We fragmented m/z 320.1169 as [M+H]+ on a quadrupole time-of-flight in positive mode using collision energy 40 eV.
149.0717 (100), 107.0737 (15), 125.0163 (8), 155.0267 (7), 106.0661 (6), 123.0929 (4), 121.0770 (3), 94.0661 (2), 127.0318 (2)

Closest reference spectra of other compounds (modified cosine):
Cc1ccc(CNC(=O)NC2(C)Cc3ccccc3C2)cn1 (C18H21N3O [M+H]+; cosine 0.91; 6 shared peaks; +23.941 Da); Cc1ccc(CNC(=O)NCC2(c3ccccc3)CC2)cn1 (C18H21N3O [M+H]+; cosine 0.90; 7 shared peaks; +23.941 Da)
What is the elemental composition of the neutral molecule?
C16H18ClN3O2
What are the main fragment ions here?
155.0267 C8H8ClO+, 149.0717 C8H9N2O+, 125.0163 C7H6Cl+, 123.0929 C7H11N2+, 107.0737 C7H9N+, 106.0661 C7H8N+
Which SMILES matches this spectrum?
N(Cc1c(Cl)cccc1OC)C(=O)NCc1cncc(C)c1
Proper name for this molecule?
3-[(2-chloro-6-methoxyphenyl)methyl]-1-[(5-methylpyridin-3-yl)methyl]urea
